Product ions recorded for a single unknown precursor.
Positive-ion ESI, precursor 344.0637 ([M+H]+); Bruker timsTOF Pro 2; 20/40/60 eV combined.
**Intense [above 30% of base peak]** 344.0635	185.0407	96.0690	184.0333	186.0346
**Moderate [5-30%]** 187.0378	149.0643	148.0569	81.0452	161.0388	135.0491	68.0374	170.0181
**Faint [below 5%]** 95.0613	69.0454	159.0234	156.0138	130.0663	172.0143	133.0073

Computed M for [M+H]+: 344.0637 - 1.0073 = 343.0564
Accurate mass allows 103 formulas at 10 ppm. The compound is C14H15ClFN3O2S (+2.0 ppm, 8 rings plus double bonds).
Interpreting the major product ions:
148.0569 C9H7FN+, loss of C5H9ClN2O2S
96.0690 C5H8N2+, loss of C9H8ClFNO2S
81.0452 C4H5N2+, loss of C10H11ClFNO2S
69.0454 C3H5N2+, loss of C11H11ClFNO2S
68.0374 C3H4N2+, loss of C11H12ClFNO2S
Pieces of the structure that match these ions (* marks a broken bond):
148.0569 *c1ccc(F)c2c1CCCN2*
96.0690 *c1cnn(CC)c1
81.0452 *Cn1cc(*)cn1
69.0454 *c1cnn(*)c1
Record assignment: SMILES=CCn1cc(S(=O)(=O)N2CCCc3c(Cl)ccc(F)c32)cn1; formula=C14H15ClFN3O2S
